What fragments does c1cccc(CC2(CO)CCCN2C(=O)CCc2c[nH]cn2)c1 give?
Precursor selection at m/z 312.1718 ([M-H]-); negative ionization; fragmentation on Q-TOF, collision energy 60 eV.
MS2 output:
HIGH: m/z 121.0401 [C6H5N2O-], 120.0562 [C6H6N3-], 93.0458 [C5H5N2-]
MID: m/z 141.0695 [C11H9-], 138.0671 [C6H8N3O-], 115.0540 [C9H7-], 95.0616 [C5H7N2-], 94.0297, 91.0554 [C7H7-], 80.0385 [C4H4N2-], 67.0306 [C3H3N2-]
LOW: m/z 158.0971 [C11H12N-], 143.0869 [C11H11-], 132.0817 [C9H10N-], 131.0489 [C9H7O-], 117.0343, 116.0488, 77.0403 [C6H5-]
